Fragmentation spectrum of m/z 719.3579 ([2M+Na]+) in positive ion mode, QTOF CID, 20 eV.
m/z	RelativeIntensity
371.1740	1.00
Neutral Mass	348.1849
Formula	C19H25FN2O3
